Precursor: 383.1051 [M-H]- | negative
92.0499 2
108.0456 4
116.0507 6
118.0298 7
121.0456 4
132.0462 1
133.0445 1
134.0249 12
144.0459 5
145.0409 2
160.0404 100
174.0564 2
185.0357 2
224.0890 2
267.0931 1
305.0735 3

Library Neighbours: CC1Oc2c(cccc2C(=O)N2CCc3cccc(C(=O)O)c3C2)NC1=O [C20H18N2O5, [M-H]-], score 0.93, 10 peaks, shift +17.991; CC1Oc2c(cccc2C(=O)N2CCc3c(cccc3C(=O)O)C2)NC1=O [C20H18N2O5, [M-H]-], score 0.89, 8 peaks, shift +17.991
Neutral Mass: 384.1121
Candidate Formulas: C20H17FN2O5 (+0.6 ppm), C16H16N8O2S (+1.8 ppm), C10H24ClF3N6S2 (-5.4 ppm), C17H27Cl2FO2S (+8.0 ppm), C16H27F2O2PS2 (-9.0 ppm); 161 CHNOPSFCl formulas within 10 ppm
Formula: C20H17FN2O5
Precursor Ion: C20H16FN2O5-
Smiles: CC1Oc2c(cccc2C(=O)N2CCc3c(F)ccc(C(=O)O)c3C2)NC1=O
Instrument: Bruker timsTOF Pro 2
Collision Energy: 60 eV
Ccs: 185.0
